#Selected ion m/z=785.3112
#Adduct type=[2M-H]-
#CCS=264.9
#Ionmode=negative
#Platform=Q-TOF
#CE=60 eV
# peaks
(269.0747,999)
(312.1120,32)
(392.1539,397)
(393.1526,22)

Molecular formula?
C21H20FN5O2
Molecule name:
N-{[3-(3-fluorobenzamido)phenyl]methyl}-5H,6H,7H,8H-imidazo[1,5-a]pyrazine-7-carboxamide
Top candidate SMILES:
O=C(Nc1cccc(CNC(=O)N2CCn3cncc3C2)c1)c1cccc(F)c1
